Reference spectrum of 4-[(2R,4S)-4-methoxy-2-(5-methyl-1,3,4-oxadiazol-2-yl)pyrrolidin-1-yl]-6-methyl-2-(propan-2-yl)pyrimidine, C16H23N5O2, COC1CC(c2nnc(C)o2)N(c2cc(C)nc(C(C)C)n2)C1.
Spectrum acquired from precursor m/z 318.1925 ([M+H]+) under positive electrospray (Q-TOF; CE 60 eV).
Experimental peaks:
m/z (Th) = 92.0501, 109.0765, 121.0766, 134.0728, 135.0437, 135.0876, 136.0968, 162.0665, 163.0738, 164.1187, 176.1186, 178.0978, 186.1030, 187.1101, 188.1176, 202.1343
Abund = 13, 36, 16, 7, 8, 25, 23, 59, 36, 13, 18, 20, 40, 22, 10, 100
CCS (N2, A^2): 179.1
